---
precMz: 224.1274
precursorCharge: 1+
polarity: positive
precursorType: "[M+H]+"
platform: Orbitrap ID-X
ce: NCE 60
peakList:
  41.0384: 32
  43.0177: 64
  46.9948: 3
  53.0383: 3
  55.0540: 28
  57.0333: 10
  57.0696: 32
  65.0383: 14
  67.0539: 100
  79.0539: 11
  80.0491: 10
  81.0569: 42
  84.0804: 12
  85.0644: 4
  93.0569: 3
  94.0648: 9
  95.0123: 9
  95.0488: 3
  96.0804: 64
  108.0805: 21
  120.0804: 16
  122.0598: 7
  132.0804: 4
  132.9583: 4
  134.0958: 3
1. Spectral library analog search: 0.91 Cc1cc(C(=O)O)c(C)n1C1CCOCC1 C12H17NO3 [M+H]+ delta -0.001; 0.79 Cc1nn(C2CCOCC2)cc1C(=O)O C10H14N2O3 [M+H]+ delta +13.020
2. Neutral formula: C12H17NO3
3. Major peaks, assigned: 96.0804 C6H10N+, 81.0569 C5H7N+, 67.0539 C5H7+, 43.0177 C2H3O+, 41.0384 C3H5+
4. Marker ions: 57.0696 = butyl cation
5. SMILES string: C(=O)(O)c1cc(C)n(C2CCCOC2)c1C
6. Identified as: 2,5-dimethyl-1-(oxan-3-yl)-1H-pyrrole-3-carboxylic acid
